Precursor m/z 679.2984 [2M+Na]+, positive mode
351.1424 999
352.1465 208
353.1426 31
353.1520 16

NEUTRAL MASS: 328.1535
FORMULA: C17H20N4O3
INSTRUMENT: Bruker timsTOF Pro 2
COLLISION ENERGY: stepped 20/40/60 eV
CCS: 263.1
